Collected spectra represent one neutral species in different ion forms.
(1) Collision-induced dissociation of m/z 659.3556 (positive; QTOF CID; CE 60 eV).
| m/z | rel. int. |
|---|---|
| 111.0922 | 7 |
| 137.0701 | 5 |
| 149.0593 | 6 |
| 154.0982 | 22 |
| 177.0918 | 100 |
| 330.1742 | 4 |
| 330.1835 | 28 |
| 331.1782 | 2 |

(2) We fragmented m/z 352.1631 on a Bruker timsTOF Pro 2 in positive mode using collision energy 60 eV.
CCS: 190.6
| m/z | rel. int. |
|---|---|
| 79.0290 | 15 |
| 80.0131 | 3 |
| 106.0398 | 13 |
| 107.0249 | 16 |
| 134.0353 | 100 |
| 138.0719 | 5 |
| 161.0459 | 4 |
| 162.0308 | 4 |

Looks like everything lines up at 329.1742 from 659.3556 as [2M+H]+, 329.1739 from 352.1631 as [M+Na]+ neutral.
1. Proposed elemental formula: C18H23N3O3
2. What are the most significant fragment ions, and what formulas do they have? from the [M+Na]+ precursor, 134.0353 C6H4N3O+, 106.0398 C5H4N3+
3. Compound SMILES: Cc1nn(C)c(C)c1C(=O)NC(C)c1ccc2c(c1)OCCCO2
